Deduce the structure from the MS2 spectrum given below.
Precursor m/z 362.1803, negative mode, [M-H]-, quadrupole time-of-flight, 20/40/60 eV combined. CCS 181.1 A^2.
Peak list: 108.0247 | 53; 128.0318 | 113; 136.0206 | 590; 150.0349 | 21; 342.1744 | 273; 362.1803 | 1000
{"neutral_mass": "363.1871", "precursor_ion": "C18H22F2N5O-", "fragments": "342.1744 C18H21FN5O-, 136.0206 C7H3FNO-, 128.0318 C6H4F2N-, 108.0247 C6H3FN-", "neutral_losses": "FH (hydrogen fluoride) to 342.1744", "formula": "C18H23F2N5O", "rdbe": "9", "groups": "amide; tertiary amine; benzene ring; piperidine; aryl fluoride", "smiles": "CC(C)n1cnnc1C1CCCN(CC(=O)Nc2cc(F)ccc2F)C1"}
